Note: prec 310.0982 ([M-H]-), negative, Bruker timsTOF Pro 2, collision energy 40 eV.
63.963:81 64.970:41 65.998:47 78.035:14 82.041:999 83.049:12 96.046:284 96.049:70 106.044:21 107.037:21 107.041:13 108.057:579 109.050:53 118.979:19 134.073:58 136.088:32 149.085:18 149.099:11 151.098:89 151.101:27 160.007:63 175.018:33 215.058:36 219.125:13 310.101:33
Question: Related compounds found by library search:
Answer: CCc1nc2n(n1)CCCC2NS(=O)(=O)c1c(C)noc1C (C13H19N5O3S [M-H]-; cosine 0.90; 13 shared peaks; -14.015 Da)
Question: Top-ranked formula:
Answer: C12H17N5O3S
Question: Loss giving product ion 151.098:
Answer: C5H5NO3S
Question: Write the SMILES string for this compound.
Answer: Cc1nc2n(n1)CCCC2NS(=O)(=O)c1c(C)noc1C
